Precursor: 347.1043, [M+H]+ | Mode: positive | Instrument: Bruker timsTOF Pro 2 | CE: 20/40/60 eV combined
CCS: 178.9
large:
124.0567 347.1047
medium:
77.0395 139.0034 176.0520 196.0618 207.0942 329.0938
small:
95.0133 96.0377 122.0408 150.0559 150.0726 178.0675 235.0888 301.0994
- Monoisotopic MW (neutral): 346.0965
- Characteristic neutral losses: H2O (water) to 329.0938, CH2O2 (formic acid (or H2O + CO)) to 301.0994
- Which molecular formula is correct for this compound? C17H15FN2O5
- How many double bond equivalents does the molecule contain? 11
- Substructures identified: carboxylic acid; amide; lactam; benzene ring; furan; aryl fluoride
- Structure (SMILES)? CN(C(=O)c1ccc(C(=O)O)o1)C1CCN(c2ccccc2F)C1=O
